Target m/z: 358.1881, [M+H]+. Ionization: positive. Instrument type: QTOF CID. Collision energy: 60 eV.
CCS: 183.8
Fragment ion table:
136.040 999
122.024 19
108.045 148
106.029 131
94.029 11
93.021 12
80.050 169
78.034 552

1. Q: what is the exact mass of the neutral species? 357.1801
2. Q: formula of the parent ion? C18H24N5O3+
3. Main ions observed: 136.040 C7H6NO2+; 80.050 C5H6N+; 78.034 C5H4N+
4. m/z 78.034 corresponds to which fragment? C5H4N+
5. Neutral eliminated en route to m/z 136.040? C11H18N4O
6. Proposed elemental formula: C18H23N5O3
7. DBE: 10
8. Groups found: amide, methoxy, pyridine, pyrrolidine
9. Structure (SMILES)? COCc1n[nH]c(C2CN(C(=O)c3cccnc3OC)CC2C2CC2)n1
10. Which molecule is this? 3-[(3R,4R)-3-cyclopropyl-4-[3-(methoxymethyl)-1H-1,2,4-triazol-5-yl]pyrrolidine-1-carbonyl]-2-methoxypyridine
